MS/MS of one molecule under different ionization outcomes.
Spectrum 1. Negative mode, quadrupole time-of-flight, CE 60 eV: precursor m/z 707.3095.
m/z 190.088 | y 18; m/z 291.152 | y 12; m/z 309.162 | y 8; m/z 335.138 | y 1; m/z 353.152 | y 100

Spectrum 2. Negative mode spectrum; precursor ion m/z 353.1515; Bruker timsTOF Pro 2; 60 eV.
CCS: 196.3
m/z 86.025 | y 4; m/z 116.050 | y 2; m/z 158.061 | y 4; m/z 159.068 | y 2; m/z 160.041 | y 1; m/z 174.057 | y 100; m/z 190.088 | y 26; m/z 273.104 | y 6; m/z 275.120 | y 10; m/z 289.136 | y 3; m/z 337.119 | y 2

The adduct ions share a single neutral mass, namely 354.1584 from 707.3095 as [2M-H]-; 354.1588 from 353.1515 as [M-H]-.
{"formula": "C20H22N2O4", "fragments": "from the [2M-H]- precursor, 353.152 C20H21N2O4-; 309.162 C19H21N2O2-; 291.152 C19H19N2O-; 190.088 C11H12NO2-", "smiles": "CC(C)(C)c1ccc(O)c(NC(=O)c2cccc(N3CCOC3=O)c2)c1", "name": "N-(5-tert-butyl-2-hydroxyphenyl)-3-(2-oxo-1,3-oxazolidin-3-yl)benzamide"}
